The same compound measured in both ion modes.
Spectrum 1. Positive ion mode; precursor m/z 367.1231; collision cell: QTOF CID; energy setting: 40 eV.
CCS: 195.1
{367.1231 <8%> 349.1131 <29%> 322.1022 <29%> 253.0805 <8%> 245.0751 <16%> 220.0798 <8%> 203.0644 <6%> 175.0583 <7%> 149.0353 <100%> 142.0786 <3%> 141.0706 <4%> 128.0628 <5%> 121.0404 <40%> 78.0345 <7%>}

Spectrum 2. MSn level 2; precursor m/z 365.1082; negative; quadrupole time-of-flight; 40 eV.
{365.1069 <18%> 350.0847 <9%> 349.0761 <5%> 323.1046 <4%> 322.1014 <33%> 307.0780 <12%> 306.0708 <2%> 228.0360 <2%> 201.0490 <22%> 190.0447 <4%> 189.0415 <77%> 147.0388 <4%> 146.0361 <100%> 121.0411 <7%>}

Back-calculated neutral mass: 366.1158 from 367.1231 as [M+H]+, 366.1155 from 365.1082 as [M-H]-.
Formula: C19H18N4O2S
Fragments: from the [M-H]- precursor, 350.0847 C18H14N4O2S-; 322.1014 C18H16N3OS-; 201.0490 C11H9N2S-; 146.0361 C7H4N3O-; 121.0411 C6H5N2O-
Smiles: CC(C)c1sc(NC(=O)c2ccc(C(N)=O)nc2)nc1-c1ccccc1
